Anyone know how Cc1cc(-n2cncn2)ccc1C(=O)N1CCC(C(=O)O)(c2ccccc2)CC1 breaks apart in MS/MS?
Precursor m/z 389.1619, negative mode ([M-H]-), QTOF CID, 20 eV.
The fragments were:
(158.0708, 29)
(227.0923, 15)
(302.1281, 13)
(316.1408, 16)
(343.1565, 20)
(345.1728, 100)
CCS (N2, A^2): 203.7
